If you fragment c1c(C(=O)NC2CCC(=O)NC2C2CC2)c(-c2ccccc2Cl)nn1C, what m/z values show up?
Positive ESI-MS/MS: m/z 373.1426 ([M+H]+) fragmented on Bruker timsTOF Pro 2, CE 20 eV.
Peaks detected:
mass=137.108;height=8 "C8H13N2+"
mass=138.092;height=4 "C8H12NO+"
mass=219.032;height=100 "C11H8ClN2O+"
mass=236.059;height=5 "C11H11ClN3O+"
mass=356.116;height=2 "C19H19ClN3O2+"
mass=373.142;height=17 "C19H22ClN4O2+"
Collision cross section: 187.6
